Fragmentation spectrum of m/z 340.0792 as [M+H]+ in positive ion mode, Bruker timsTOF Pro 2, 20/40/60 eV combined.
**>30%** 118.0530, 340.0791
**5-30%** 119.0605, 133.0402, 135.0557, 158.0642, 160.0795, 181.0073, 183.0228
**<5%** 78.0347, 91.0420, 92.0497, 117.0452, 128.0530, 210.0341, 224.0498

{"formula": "C14H17N3O3S2", "smiles": "O=S(=O)(c1c[nH]c2ncccc12)N1CCSC2COCCC21"}
